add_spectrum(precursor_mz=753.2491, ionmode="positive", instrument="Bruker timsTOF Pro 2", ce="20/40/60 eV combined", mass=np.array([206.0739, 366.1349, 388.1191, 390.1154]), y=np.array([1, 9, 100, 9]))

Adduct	[2M+Na]+
Neutral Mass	365.1297
Formula	C18H23NO5S
Smiles	c12cc(S(=O)(=O)CCC(=O)N3CCC(C)(C(=O)O)C3)ccc1CCC2
Name	1-[3-(2,3-dihydro-1H-indene-5-sulfonyl)propanoyl]-3-methylpyrrolidine-3-carboxylic acid
